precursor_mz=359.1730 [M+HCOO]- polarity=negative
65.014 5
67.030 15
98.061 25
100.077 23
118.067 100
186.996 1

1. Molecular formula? C17H22N4O2
2. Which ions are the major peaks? 118.067 C8H8N-, 100.077 C5H10NO-, 98.061 C5H8NO-, 67.030 C3H3N2-, 65.014 C3HN2-
3. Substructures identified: alcohol, urea, benzene ring, pyrazole
4. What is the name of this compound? 3-[(1-hydroxycyclobutyl)methyl]-1-({4-[(1H-pyrazol-1-yl)methyl]phenyl}methyl)urea
5. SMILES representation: O=C(NCc1ccc(Cn2cccn2)cc1)NCC1(O)CCC1
6. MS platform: Bruker timsTOF Pro 2
7. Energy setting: 40 eV
8. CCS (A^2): 192.6
